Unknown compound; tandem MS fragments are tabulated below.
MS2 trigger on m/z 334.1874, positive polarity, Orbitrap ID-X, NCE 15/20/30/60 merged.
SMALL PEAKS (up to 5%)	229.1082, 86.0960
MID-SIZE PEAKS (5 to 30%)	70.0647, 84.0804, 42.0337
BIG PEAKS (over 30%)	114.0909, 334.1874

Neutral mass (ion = [M+H]+): 334.1874 - 1.0073 = 333.1801 Da.
Of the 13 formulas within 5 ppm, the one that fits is C16H23N5O3 (+0.1 ppm, RDBE 8).
Fragments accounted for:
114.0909 C6H12NO+, loss of C10H12N4O2
84.0804 C5H10N+, loss of C11H14N4O3
70.0647 C4H8N+, loss of C12H16N4O3
42.0337 C2H4N+, loss of C14H20N4O3
Substructures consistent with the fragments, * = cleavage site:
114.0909 *CCN1CCOCC1
The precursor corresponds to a C16H23N5O3 species with structure Cc1cnc2c(c1NCCN1CCOCC1)c(=O)n(C)c(=O)n2C.
